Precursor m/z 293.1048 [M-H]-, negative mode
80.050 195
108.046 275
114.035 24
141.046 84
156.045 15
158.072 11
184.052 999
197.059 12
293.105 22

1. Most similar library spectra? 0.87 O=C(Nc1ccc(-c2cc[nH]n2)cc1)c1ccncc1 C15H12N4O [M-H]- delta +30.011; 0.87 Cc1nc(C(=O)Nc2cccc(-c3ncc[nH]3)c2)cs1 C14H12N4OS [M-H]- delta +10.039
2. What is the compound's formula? C16H14N4O2
3. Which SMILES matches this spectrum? n1ccc(-c2cccc(NC(=O)c3ccn(C)c(=O)c3)c2)[nH]1
4. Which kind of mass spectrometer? Bruker timsTOF Pro 2
5. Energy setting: 40 eV
6. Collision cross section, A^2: 173.6
